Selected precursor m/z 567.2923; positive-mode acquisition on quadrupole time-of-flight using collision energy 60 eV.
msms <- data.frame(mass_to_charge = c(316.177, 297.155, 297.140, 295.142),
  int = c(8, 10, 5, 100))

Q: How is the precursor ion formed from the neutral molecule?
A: [2M+Na]+
Q: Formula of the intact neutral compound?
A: C16H20N2O2
Q: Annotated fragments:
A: 295.142 C16H20N2NaO2+
